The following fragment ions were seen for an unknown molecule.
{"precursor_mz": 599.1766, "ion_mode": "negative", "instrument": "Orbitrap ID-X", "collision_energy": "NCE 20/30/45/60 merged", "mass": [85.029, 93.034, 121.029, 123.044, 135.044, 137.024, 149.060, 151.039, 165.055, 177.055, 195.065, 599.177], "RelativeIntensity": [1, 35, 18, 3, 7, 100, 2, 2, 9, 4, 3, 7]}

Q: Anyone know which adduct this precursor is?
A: [M-H]-
Q: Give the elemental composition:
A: C30H32O13
Q: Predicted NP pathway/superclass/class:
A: Terpenoids > Monoterpenoids
Q: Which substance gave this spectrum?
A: Benzoyloxypaeoniflorin
Q: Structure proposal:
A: CC12CC3(O)OC(O1)C1(COC(=O)c4ccc(O)cc4)C3CC21OC1OC(COC(=O)c2ccccc2)C(O)C(O)C1O
Q: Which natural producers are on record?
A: Paeonia suffruticosa, Paeonia delavayi
